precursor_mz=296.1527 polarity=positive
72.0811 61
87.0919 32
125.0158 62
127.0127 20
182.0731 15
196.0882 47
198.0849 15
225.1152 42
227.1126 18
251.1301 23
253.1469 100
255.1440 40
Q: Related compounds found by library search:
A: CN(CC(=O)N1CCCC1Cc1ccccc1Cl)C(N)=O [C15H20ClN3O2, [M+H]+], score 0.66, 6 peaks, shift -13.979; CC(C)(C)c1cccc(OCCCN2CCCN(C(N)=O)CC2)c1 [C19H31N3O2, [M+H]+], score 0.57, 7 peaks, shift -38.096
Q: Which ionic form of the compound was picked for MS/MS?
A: [M+H]+
Q: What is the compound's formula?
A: C15H22ClN3O
Q: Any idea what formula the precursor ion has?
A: C15H23ClN3O+
Q: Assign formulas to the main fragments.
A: 253.1469 C14H22ClN2+; 125.0158 C7H6Cl+; 72.0811 C4H10N+
Q: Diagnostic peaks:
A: 125.0158 = chlorobenzyl
Q: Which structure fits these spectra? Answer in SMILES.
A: NC(=O)N1CCCN(CCCc2ccc(Cl)cc2)CC1
Q: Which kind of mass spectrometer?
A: Bruker timsTOF Pro 2
Q: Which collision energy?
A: 40 eV
Q: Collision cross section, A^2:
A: 163.3
